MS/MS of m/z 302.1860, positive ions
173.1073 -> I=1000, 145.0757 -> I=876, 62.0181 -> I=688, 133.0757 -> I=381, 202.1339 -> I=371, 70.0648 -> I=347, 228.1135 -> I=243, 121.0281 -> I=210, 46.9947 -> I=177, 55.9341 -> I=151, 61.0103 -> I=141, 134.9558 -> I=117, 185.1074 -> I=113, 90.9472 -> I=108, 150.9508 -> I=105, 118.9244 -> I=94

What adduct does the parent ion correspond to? [M+H]+. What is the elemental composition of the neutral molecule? C17H23N3O2. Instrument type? Orbitrap ID-X. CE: 60% (normalized).
